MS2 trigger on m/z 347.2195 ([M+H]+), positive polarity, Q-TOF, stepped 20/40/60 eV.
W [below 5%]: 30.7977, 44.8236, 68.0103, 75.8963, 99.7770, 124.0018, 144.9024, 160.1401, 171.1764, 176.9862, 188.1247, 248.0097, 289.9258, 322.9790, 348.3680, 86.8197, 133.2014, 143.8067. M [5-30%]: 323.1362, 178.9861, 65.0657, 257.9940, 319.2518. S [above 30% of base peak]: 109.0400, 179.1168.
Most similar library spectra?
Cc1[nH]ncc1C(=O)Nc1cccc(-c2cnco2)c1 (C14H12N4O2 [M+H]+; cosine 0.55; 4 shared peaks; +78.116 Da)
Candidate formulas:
C12H29F3N6S (-1.2 ppm), C17H26N6O2 (+1.4 ppm), C12H26F4N6O (+5.2 ppm), C16H30N2O6 (+5.3 ppm), C19H35ClOS (+7.2 ppm); 28 CHNOPSFCl formulas within 10 ppm
Molecular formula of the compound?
C17H26N6O2
Elemental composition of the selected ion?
C17H27N6O2+
Q: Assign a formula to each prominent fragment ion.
179.1168 C10H15N2O+, 109.0400 C5H5N2O+
List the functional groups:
amide, piperidine, pyrazole
Resolved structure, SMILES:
CCC(CC)n1ncc(C(=O)N2CCC(c3nc(=O)[nH][nH]3)CC2)c1C
